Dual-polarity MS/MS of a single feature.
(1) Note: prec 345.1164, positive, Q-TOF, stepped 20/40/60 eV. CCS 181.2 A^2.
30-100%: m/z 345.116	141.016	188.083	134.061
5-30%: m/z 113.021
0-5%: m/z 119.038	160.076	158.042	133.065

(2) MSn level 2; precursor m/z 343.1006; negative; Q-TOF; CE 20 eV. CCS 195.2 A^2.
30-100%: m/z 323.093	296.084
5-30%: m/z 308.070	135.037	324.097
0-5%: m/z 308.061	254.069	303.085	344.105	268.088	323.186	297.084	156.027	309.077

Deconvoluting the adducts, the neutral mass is 344.1091 from 345.1164 as [M+H]+; 344.1079 from 343.1006 as [M-H]-.
{"formula": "C17H14F2N4O2", "fragments": "from the [M-H]- precursor, 323.093 C17H12FN4O2-; 308.070 C16H9FN4O2-; 296.084 C16H11FN3O2-", "smiles": "COc1ccc(-c2nc(CNC(=O)c3ccc(F)cc3F)n[nH]2)cc1", "name": "2,4-difluoro-N-{[5-(4-methoxyphenyl)-1H-1,2,4-triazol-3-yl]methyl}benzamide"}
